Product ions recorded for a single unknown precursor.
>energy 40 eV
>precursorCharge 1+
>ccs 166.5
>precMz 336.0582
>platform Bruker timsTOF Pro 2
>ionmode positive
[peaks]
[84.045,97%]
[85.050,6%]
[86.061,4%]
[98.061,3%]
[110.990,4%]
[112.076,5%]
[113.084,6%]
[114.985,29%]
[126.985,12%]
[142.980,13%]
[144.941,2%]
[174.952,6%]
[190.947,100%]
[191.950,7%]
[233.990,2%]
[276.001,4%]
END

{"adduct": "[M+H]+", "neutral_mass": "335.0497", "formula": "C12H17NO6S2", "rdbe": "5", "groups": "carboxylic acid; methoxy; sulfonamide; morpholine; thiophene", "smiles": "c1c(C(=O)O)csc1S(=O)(=O)N1CCOCC1CCOC"}
